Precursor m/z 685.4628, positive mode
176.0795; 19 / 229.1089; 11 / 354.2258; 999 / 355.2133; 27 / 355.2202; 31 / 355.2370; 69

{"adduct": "[2M+Na]+", "formula": "C18H29N5O", "smiles": "Cn1cc(N2CCCC(NC(=O)N3CC4CCCCC4C3)C2)cn1", "instrument": "Bruker timsTOF Pro 2", "collision_energy": "60 eV", "ccs": "268.4"}
